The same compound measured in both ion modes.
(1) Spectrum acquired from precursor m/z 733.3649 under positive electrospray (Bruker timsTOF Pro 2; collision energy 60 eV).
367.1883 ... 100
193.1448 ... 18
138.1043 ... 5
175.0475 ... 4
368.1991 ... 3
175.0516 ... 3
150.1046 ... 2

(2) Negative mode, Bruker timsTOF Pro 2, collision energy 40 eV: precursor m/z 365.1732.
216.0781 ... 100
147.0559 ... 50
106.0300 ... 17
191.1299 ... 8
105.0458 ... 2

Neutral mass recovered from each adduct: 366.1788 from 733.3649 as [2M+H]+; 366.1805 from 365.1732 as [M-H]-.
FORMULA: C19H22N6O2
FRAGMENTS: from the [2M+H]+ precursor, 367.1883 C19H23N6O2+; 193.1448 C10H17N4+; 138.1043 C7H12N3+
SMILES: Cc1ccc(-c2cc(C(=O)N3CCn4c(nnc4C4CCCC4)C3)[nH]n2)o1
